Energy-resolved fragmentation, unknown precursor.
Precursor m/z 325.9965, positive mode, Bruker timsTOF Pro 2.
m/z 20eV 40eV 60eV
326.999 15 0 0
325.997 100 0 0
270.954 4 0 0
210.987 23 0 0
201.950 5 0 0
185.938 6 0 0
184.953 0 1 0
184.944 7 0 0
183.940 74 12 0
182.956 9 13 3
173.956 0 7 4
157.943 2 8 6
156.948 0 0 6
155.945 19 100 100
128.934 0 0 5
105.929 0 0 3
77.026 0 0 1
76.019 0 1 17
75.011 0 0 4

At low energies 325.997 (C12H13BrN3OS+) dominates the spectrum; 155.945 (C5H3BrN+) does so at high energies.
Question: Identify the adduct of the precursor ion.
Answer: [M+H]+
Question: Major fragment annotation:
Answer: 210.987 C8H8BrN2+; 183.940 C6H3BrNO+; 182.956 C6H4BrN2+; 155.945 C5H3BrN+; 76.019 C5H2N+
Question: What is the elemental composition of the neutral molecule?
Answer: C12H12BrN3OS
Question: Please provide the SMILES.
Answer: CCN(C(=O)c1ccc(Br)cn1)c1nc(C)cs1
Question: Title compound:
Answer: 5-bromo-N-ethyl-N-(4-methyl-1,3-thiazol-2-yl)pyridine-2-carboxamide
